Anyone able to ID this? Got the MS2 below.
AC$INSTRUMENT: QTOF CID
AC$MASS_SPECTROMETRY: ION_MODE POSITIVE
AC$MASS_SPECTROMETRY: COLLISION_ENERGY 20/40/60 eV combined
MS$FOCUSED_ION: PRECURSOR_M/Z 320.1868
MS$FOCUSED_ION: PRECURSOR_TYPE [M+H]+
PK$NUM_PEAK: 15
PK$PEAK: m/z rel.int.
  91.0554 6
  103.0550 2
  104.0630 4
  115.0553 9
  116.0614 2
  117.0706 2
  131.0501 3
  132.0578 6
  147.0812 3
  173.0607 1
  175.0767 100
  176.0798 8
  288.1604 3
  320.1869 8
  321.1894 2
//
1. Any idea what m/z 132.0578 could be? C9H8O+
2. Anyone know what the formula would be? C18H25NO4
3. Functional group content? amide, methoxy, benzene ring, pyrrolidine
4. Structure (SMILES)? COCC1CC(OC)CN1C(=O)c1ccc(OC)c(C2CC2)c1
